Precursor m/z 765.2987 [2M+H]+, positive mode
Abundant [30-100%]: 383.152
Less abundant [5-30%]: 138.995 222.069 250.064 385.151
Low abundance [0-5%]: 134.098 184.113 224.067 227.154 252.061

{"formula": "C22H23ClN2O2", "rdbe": "12", "smiles": "c12ccc(NC(=O)C3CCN(C(=O)c4ccc(Cl)cc4)CC3)cc1CCC2", "instrument": "Bruker timsTOF Pro 2", "collision_energy": "20/40/60 eV combined", "ccs": "278.6"}
